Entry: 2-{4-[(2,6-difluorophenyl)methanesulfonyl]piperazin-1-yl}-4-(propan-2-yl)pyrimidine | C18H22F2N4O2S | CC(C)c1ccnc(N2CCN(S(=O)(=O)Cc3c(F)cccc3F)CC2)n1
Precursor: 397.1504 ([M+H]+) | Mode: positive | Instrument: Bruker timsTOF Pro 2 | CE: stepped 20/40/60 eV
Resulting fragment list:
tall [> 30 %]:
127.0366, 138.1036, 397.1514
medium [5–30 %]:
164.1195, 205.1460, 333.1906
short [≤ 5 %]:
101.0212, 107.0302, 123.0805, 150.1035
CCS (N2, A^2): 184.2
